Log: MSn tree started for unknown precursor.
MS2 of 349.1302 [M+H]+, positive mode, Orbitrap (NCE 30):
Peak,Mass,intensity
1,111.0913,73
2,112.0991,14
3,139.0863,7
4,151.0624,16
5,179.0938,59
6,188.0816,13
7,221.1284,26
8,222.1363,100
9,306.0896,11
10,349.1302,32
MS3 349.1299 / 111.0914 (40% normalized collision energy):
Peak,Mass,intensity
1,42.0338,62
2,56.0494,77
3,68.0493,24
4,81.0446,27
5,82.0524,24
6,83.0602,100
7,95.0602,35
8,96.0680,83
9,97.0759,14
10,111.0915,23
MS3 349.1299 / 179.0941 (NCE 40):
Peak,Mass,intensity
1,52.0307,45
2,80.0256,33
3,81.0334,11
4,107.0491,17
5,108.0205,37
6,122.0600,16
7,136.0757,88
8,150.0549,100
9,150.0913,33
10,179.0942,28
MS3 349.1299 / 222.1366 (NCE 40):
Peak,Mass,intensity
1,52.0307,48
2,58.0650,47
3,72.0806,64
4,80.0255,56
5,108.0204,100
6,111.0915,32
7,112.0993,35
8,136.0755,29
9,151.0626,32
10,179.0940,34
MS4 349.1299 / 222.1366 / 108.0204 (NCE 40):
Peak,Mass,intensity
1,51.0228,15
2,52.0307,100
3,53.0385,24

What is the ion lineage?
C18H22ClN2O3+, minus C12H11ClO3 gives C6H11N2+
C18H22ClN2O3+, minus C6H4ClO gives C12H18N2O2+, minus C6H14N2 gives C6H4O2+
{"formula": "C18H21ClN2O3", "smiles": "N1(CC)CCN(C(=O)c2ccc(COc3cccc(Cl)c3)o2)CC1"}
